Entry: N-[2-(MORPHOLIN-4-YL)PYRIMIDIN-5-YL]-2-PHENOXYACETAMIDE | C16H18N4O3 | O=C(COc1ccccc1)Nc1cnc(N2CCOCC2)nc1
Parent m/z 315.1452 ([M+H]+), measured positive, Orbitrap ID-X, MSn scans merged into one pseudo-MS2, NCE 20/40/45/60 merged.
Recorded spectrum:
mz <- c(177.0771, 315.1452, 193.1083, 82.0524, 178.0849, 149.0821, 149.0231, 54.0338, 81.0446, 110.0473, 65.0385, 135.0664, 122.0712, 134.0712, 135.0790, 55.0416)
intensity <- c(1.00, 0.39, 0.31, 0.16, 0.16, 0.16, 0.13, 0.12, 0.12, 0.11, 0.09, 0.07, 0.07, 0.05, 0.05, 0.05)
ion <- c("C8H9N4O+", "C16H19N4O3+", "C9H13N4O+", NA, "C8H10N4O+", "C7H9N4+", NA, "C3H4N+", "C4H5N2+", NA, "C5H5+", "C6H7N4+", "C6H8N3+", "C7H8N3+", "C7H9N3+", "C3H5N+")
